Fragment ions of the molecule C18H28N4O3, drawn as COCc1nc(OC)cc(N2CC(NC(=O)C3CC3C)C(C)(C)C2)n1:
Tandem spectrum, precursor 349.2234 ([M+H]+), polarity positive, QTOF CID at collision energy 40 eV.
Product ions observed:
Dominant (> 30 %): m/z 83.050 [C5H7O+]	203.106	267.182 [C13H23N4O2+]	349.224 [C18H29N4O3+]
Intermediate (5–30 %): m/z 218.129 [C12H16N3O+]	235.156 [C12H19N4O+]	250.155 [C13H20N3O2+]
